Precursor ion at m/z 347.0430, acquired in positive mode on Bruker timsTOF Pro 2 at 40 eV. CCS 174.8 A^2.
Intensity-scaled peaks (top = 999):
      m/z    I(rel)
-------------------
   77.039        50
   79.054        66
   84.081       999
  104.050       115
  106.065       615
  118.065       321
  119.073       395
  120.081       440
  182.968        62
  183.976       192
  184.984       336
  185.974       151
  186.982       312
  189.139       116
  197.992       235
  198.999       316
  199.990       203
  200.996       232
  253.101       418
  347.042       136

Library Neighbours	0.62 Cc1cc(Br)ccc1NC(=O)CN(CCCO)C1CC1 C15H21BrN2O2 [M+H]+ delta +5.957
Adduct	[M+H]+
Formula	C13H19BrN2O2S
Precursor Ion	C13H20BrN2O2S+
Fragments	253.101 C12H17N2O2S+; 184.984 C7H8BrN+; 120.081 C8H10N+; 119.073 C8H9N+; 84.081 C5H10N+
Rdbe	5
Smiles	c1(Br)ccc(N(C)C)cc1S(=O)(=O)N1CCCCC1
